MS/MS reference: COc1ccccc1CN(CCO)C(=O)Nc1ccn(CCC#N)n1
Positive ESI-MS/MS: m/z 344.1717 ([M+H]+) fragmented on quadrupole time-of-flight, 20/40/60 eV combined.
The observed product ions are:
{"peakList": {"65.0387": 3, "77.0387": 2, "91.0543": 92, "93.0699": 9, "121.0652": 100, "149.0822": 6, "175.0618": 2, "257.1403": 26, "344.1715": 5}}
Ion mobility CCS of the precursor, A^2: 180.3
